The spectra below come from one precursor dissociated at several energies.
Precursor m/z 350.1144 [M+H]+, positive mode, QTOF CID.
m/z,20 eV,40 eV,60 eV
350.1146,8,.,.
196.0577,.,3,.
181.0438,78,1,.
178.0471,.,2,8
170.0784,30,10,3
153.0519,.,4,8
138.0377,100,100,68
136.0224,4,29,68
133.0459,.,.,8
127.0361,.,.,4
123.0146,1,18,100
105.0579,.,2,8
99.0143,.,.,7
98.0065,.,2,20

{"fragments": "181.0438 C8H9N2OS+; 170.0784 C9H10F2N+; 138.0377 C7H8NS+", "formula": "C17H17F2N3OS", "smiles": "O=C(NC(c1nccs1)C1CC1)N1CCc2c(F)cc(F)cc2C1", "name": "N-[cyclopropyl(1,3-thiazol-2-yl)methyl]-5,7-difluoro-1,2,3,4-tetrahydroisoquinoline-2-carboxamide"}
